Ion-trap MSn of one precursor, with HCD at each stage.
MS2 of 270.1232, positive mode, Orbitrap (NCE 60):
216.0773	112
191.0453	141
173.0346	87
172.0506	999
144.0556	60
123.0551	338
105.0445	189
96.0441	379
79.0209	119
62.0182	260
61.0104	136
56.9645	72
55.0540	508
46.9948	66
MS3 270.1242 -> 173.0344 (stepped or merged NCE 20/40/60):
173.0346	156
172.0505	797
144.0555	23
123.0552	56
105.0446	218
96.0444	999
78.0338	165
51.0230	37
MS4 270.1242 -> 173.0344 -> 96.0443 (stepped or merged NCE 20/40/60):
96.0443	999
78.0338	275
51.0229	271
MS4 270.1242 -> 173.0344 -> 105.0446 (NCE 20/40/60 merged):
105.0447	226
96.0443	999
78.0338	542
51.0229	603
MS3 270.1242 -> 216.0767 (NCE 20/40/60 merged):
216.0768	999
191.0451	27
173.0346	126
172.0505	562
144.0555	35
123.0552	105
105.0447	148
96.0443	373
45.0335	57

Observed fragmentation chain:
C15H16N3O2+ -(C6H11N)-> C9H5N2O2+
C15H16N3O2+ -(C4H6)-> C11H10N3O2+
1. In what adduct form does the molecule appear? [M+H-H2O]+
2. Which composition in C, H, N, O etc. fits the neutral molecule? C15H17N3O3
3. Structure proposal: c1(C(=O)N(CCO)C2CCC2)cnc2ccccn2c1=O
